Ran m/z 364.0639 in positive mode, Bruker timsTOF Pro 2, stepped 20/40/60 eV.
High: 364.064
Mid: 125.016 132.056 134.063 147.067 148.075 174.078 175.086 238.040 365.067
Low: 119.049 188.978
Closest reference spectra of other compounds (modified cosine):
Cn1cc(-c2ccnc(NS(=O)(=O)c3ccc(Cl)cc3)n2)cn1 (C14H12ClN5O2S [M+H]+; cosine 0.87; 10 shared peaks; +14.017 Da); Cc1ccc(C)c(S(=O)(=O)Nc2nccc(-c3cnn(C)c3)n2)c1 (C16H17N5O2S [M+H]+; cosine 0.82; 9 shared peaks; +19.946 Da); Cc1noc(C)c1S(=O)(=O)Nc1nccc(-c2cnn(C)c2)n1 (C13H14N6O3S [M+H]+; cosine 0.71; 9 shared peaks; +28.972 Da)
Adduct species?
[M+H]+
Neutral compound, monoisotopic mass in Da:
363.0557
Which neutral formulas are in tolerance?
C23H10ClN3 (+0.8 ppm), C13H8ClF2N9 (+1.9 ppm), C10H22NO7PS2 (-2.5 ppm), C15H14ClN5O2S (+2.6 ppm); 127 CHNOPSFCl formulas within 10 ppm
State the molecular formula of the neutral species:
C15H14ClN5O2S
For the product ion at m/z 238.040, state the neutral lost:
C7H7Cl
Which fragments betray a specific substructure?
125.016 = chlorobenzyl
Resolved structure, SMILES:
Cc1ccc(S(=O)(=O)Nc2nccc(-c3cnn(C)c3)n2)c(Cl)c1
